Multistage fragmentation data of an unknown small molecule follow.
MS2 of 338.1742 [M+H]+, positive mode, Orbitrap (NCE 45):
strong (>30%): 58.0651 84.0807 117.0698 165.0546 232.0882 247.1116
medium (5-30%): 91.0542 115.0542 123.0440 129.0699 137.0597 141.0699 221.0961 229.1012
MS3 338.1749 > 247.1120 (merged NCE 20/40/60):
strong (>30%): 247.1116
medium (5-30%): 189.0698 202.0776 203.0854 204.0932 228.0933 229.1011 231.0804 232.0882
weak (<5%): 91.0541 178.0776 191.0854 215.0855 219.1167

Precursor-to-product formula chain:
C21H24NO3+ -(C3H9NO2)-> C18H15O+
Formula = C21H23NO3
Class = Benzoxepines / Dibenzoxepines
Smiles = CN(C)CCC=C1c2ccccc2COc2ccc(CC(=O)O)cc21
Name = Olopatadine
